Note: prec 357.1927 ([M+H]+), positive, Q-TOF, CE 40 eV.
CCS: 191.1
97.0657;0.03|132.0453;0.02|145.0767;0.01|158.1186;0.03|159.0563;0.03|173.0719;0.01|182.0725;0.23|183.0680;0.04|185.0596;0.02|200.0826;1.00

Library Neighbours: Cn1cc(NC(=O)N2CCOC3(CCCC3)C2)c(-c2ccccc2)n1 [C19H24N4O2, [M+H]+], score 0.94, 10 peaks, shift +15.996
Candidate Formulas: C19H24N4O3 (+1.6 ppm), C13H26F2N4O5 (-4.8 ppm), C16H34Cl2N2S (+9.7 ppm); 52 CHNOPSFCl formulas within 10 ppm
Formula: C19H24N4O3
Fragments: 200.0826 C11H10N3O+, 183.0680 C10H7N4+, 182.0725 C11H8N3+, 158.1186 C8H16NO2+
Rdbe: 10
Smiles: C1N(C(=O)Nc2cn(C)nc2-c2ccccc2)CCOC12CCOCC2
Name: N-(1-methyl-3-phenyl-1H-pyrazol-4-yl)-1,9-dioxa-4-azaspiro[5.5]undecane-4-carboxamide
